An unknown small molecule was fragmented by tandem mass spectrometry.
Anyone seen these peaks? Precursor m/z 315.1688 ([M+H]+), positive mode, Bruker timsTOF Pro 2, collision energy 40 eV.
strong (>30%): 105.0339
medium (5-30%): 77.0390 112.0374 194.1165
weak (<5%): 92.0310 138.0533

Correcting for [M+H]+, the parent compound comes out at 315.1688 - 1.0073 = 314.1615 Da.
Of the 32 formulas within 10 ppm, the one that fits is C16H21F3N2O (+2.9 ppm, RDBE 6).
Taking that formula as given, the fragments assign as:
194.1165 C9H15F3N+, loss of C7H7NO
112.0374 C3H5F3N+, loss of C13H17NO
105.0339 C7H5O+, loss of C9H17F3N2; benzoyl
77.0390 C6H5+, loss of C10H17F3N2O; phenyl
Likely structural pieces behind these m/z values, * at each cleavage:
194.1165 *CCC1CCN(CC(F)(F)F)CC1
105.0339 *C(=O)c1ccccc1
77.0390 *c1ccccc1
It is N-{2-[1-(2,2,2-trifluoroethyl)piperidin-4-yl]ethyl}benzamide, C16H21F3N2O; SMILES string O=C(NCCC1CCN(CC(F)(F)F)CC1)c1ccccc1.
